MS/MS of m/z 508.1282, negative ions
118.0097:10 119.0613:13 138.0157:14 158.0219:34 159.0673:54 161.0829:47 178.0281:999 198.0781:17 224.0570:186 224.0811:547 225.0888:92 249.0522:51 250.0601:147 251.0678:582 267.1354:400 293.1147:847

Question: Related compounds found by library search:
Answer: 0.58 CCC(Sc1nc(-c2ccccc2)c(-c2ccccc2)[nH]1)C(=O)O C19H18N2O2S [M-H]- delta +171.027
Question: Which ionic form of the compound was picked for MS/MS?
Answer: [M+Cl]-
Question: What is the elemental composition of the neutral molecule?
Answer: C22H19F4N7O
Question: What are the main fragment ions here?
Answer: 267.1354 C14H15N6-; 225.0888 C11H9N6-; 161.0829 C8H9N4-; 159.0673 C8H7N4-
Question: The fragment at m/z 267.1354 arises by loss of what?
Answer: C8H4ClF4NO
Question: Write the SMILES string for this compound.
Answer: CC(C)n1nc(-c2ccc(NC(=O)Nc3cc(C(F)(F)F)ccc3F)cc2)c2c(N)ncnc21
Question: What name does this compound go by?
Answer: AD80
Question: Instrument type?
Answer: Orbitrap ID-X
Question: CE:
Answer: NCE 60%
